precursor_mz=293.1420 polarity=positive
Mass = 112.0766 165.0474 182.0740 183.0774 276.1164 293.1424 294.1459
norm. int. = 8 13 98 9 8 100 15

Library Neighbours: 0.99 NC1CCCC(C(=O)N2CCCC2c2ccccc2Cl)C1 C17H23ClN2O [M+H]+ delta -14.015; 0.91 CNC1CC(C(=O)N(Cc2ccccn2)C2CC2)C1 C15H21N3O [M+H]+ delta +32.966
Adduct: [M+H]+
Formula: C16H21ClN2O
Fragments: 182.0740 C10H13ClN+; 165.0474 C10H10Cl+; 112.0766 C6H10NO+
Groups: amide, primary amine, benzene ring, pyrrolidine, aryl chloride
Name: 3-[2-(2-chlorophenyl)pyrrolidine-1-carbonyl]cyclopentan-1-amine
Smiles: NC1CCC(C(=O)N2CCCC2c2ccccc2Cl)C1
Instrument: Bruker timsTOF Pro 2
Collision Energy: 20 eV
Ccs: 167.9
